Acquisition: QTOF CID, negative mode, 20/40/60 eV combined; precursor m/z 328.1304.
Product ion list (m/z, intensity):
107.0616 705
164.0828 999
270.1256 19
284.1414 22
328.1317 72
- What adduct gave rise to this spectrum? [M-H]-
- Formula: C17H19N3O4
- Which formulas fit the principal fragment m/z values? 164.0828 C8H10N3O-, 107.0616 C6H7N2-
- Translate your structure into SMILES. Cc1ncc(C(=O)N(C)Cc2ccc(OCC(=O)O)cc2)c(C)n1
